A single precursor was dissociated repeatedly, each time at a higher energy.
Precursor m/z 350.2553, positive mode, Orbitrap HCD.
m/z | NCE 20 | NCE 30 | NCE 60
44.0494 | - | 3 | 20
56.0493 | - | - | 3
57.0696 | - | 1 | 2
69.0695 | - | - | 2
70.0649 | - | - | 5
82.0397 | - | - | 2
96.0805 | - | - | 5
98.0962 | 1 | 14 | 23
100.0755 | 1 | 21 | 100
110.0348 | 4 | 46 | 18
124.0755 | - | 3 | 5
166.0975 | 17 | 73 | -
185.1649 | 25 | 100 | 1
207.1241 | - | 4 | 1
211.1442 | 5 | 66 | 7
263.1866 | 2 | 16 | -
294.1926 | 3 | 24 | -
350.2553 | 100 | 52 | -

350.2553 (C18H32N5O2+) dominates at low energy and 100.0755 (C5H10NO+) at high energy.
Adduct	[M+H]+
Fragments	294.1926 C14H24N5O2+; 263.1866 C14H23N4O+; 211.1442 C11H19N2O2+; 185.1649 C10H21N2O+; 166.0975 C8H12N3O+; 110.0348 C4H4N3O+; 100.0755 C5H10NO+; 98.0962 C6H12N+
Formula	C18H31N5O2
Smiles	CC(C)(C)n1cc(NC(=O)N2CCCC(CN3CCOCC3)C2)cn1
